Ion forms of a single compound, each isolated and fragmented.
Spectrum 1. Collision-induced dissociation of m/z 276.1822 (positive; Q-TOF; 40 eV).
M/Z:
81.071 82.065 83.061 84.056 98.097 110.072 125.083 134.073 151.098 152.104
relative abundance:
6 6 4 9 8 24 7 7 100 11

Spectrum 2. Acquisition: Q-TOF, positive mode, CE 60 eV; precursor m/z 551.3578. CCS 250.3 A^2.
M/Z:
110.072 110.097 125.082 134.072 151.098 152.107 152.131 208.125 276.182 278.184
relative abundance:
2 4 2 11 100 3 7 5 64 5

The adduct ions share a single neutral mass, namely 275.1749 from 276.1822 as [M+H]+, 275.1753 from 551.3578 as [2M+H]+.
Q: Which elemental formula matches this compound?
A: C14H21N5O
Q: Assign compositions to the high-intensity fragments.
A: from the [M+H]+ precursor, 151.098 C7H11N4+, 125.083 C5H9N4+, 110.072 C5H8N3+, 98.097 C6H12N+, 84.056 C3H6N3+
Q: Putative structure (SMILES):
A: CC1=CCCN(C(=O)C2Cn3c(C)nnc3CN2C)C1
